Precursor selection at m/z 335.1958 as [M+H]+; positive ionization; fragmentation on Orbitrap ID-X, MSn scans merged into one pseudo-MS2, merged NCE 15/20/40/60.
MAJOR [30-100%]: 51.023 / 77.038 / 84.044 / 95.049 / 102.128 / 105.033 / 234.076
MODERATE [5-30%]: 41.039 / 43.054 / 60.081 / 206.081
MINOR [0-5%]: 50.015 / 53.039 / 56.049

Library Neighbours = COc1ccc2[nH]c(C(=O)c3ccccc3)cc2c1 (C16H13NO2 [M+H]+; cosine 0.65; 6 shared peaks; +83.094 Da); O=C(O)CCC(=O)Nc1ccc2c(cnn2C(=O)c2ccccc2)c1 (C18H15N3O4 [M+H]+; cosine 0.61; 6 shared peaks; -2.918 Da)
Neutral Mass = 334.1893
Candidate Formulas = C19H27FN2S (+1.9 ppm), C18H26N2O4 (-2.2 ppm), C11H23FN8O3 (+2.4 ppm), C18H32ClFS (-3.6 ppm); 12 CHNOPSFCl formulas within 5 ppm
Formula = C18H26N2O4
Diagnostic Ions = 105.033 = benzoyl, 77.038 = phenyl
Class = Carboxylic acids and derivatives / Amino acids, peptides, and analogues
Name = proglumide
Smiles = CCCN(CCC)C(=O)C(CCC(=O)O)NC(=O)c1ccccc1
